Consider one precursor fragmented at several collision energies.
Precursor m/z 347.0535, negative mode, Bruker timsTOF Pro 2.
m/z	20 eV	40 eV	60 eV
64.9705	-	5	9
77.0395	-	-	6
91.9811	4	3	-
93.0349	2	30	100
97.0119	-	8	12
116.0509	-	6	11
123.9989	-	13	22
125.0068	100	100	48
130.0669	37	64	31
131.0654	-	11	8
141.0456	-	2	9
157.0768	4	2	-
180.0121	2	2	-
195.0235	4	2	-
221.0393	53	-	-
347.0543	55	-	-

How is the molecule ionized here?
[M-H]-
Top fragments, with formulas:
221.0393 C10H9N2O2S-, 125.0068 C6H5OS-, 123.9989 C6H4OS-, 116.0509 C8H6N-, 97.0119 C5H5S-
What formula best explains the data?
C16H16N2O3S2
Give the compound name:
N-[2-(benzenesulfinyl)ethyl]-4-cyano-2-methylbenzene-1-sulfonamide
Structure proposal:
c1(S(=O)(=O)NCCS(=O)c2ccccc2)ccc(C#N)cc1C
